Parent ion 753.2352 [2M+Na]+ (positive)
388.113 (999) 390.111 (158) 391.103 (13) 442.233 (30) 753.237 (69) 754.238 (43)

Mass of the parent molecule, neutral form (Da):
365.1232
What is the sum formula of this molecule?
C17H23N3O2S2
Instrument:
Bruker timsTOF Pro 2
Collision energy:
20 eV
CCS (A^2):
265.0
